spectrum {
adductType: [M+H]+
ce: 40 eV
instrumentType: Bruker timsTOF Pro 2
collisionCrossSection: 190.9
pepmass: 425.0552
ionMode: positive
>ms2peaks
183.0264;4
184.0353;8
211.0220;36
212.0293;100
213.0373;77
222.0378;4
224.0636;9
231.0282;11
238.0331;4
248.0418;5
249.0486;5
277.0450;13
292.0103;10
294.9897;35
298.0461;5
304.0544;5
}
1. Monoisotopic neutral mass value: 424.0475
2. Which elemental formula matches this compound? C17H14F2N4O3S2
3. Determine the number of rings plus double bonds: 12
4. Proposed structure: c1ccc(Sc2ccc(S(N)(=O)=O)cc2)c(C(=O)Nc2cnn(C(F)F)c2)c1
